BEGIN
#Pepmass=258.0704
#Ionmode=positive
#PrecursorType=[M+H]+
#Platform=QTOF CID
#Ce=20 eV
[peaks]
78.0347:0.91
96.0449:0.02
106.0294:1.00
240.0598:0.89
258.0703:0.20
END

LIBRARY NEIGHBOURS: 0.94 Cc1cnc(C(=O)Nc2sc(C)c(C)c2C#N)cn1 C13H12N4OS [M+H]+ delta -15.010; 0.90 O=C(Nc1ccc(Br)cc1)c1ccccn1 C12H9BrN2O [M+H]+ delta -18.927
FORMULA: C13H11N3OS
NEUTRAL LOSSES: H2O (water) to 240.0598
SMILES: Cc1sc(NC(=O)c2ccccn2)c(C#N)c1C
